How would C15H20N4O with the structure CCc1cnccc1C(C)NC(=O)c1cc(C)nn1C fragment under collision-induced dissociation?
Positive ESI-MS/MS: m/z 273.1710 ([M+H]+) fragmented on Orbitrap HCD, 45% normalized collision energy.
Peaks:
mz = [135.092, 123.055, 108.081, 134.096, 121.076, 177.102, 273.171, 97.076, 122.096, 118.065, 150.115, 107.073, 106.065];
rel = [100, 98, 88, 56, 54, 29, 21, 17, 14, 10, 9, 7, 5];
